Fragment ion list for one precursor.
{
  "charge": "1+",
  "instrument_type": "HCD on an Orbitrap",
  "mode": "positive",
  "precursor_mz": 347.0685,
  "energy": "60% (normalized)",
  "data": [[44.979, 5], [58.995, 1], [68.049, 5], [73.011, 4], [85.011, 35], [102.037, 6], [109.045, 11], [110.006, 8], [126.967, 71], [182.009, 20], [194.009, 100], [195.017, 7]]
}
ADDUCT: [M+H]+
FORMULA: C17H15FN2OS2
GROUPS: amide, benzene ring, thiophene, thiazole, aryl fluoride
SMILES: Cc1nc(-c2cccs2)sc1CNC(=O)Cc1ccccc1F
